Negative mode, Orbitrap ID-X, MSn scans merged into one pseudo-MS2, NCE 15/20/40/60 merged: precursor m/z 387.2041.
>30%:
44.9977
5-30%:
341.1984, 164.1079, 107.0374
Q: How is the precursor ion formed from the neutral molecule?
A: [M+HCOO]-
Q: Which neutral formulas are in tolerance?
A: C19H26N4O2 (+0.9 ppm), C14H29F3N4S (-1.8 ppm), C13H32Cl2N6 (-1.9 ppm); 18 CHNOPSFCl formulas within 5 ppm
Q: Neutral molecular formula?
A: C19H26N4O2
Q: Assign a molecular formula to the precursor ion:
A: C20H27N4O4-
Q: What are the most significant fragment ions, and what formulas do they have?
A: 341.1984 C19H25N4O2-, 164.1079 C10H14NO-
Q: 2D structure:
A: CCCCOc1ccc(NC(=O)NCc2cnn3c2CCCC3)cc1
